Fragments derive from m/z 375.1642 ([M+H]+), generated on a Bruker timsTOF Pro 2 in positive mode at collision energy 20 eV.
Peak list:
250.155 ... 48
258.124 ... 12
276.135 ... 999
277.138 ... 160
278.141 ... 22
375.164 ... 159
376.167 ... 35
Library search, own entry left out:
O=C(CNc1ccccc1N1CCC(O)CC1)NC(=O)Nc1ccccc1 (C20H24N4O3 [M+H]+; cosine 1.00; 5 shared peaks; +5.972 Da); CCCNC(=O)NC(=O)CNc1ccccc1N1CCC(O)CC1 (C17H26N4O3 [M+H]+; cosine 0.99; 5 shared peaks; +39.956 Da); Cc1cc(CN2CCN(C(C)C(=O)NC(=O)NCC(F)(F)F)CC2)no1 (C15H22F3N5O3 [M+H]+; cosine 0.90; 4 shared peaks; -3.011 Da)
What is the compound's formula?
C16H21F3N4O3
Determine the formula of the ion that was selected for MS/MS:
C16H22F3N4O3+
For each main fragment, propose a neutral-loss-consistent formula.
276.135 C14H18N3O3+, 250.155 C13H20N3O2+
Hydrogen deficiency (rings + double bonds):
7
What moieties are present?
amide, imide, alcohol, aniline nitrogen, urea, benzene ring, piperidine
Translate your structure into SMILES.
O=C(CNc1ccccc1N1CCC(O)CC1)NC(=O)NCC(F)(F)F
